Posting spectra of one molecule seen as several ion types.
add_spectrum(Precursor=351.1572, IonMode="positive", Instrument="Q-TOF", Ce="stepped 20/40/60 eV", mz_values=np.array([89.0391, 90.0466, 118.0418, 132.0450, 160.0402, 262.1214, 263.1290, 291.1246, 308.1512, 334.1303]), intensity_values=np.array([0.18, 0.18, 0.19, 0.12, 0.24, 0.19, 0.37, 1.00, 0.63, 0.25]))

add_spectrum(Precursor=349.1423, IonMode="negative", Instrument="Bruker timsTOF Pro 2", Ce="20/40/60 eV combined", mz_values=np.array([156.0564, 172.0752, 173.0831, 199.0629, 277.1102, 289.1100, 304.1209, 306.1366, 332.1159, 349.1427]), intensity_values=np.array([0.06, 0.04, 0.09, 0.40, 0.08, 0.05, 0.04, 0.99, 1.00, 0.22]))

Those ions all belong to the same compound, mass 350.1499 from 351.1572 as [M+H]+, 350.1496 from 349.1423 as [M-H]-.
FORMULA	C18H18N6O2
FRAGMENTS	from the [M+H]+ precursor, 334.1303 C18H16N5O2+; 308.1512 C17H18N5O+; 291.1246 C17H15N4O+; 263.1290 C16H15N4+; 160.0402 C9H6NO2+
SMILES	Cc1nc(-c2cccc(NC(=O)c3ccc(CNC(N)=O)cc3)c2)n[nH]1
